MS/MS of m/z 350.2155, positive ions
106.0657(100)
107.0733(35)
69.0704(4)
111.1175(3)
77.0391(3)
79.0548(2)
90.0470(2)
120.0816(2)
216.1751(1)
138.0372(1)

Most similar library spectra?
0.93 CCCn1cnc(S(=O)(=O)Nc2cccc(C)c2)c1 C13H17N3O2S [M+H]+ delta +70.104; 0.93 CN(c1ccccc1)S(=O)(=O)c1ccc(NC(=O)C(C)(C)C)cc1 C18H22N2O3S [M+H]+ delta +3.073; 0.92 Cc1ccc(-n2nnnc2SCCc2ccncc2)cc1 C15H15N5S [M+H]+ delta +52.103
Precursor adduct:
[M+H]+
What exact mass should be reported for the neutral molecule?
349.2076
Chemical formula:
C20H31NO2S
Which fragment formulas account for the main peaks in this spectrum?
111.1175 C8H15+; 107.0733 C7H9N+; 106.0657 C7H8N+; 69.0704 C5H9+
Which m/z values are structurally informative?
77.0391 = phenyl
Write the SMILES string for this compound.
c1ccc(NC2CCCCCCC2)cc1CS(=O)C1CCOCC1
Which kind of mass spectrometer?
Bruker timsTOF Pro 2
Which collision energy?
40 eV
CCS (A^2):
191.9
